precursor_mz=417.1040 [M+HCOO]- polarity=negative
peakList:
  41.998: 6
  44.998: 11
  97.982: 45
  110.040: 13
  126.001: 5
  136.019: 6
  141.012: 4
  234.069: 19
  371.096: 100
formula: C18H17FN4O2S
fragments: 41.998 CNO-
rdbe: 12
groups: urea; benzene ring; piperidine; furan; aryl fluoride
smiles: O=C(Nc1ccc(F)cc1)N1CCC(c2nnc(-c3ccco3)s2)CC1
instrument: Orbitrap ID-X
collision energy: NCE 15/20/60 merged
